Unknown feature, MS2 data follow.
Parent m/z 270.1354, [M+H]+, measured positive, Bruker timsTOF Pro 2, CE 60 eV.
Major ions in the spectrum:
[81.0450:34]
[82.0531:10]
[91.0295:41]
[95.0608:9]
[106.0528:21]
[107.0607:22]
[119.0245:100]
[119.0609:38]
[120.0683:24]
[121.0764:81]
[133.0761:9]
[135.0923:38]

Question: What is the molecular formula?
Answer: C14H15N5O
Question: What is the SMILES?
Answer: N#Cc1cc(C(=O)NCC2CCn3ccnc3C2)c[nH]1
Question: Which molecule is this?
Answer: 5-cyano-N-({5H,6H,7H,8H-imidazo[1,2-a]pyridin-7-yl}methyl)-1H-pyrrole-3-carboxamide
